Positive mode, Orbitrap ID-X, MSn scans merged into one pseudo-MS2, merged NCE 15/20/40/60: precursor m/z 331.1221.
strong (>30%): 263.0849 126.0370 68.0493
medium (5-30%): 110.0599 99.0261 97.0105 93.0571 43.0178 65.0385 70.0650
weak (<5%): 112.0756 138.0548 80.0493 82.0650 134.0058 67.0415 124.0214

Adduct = [M+H]+
Formula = C16H18N4O2S
Smiles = Cc1noc(C)c1CC(=O)NCC(c1cccs1)n1cccn1
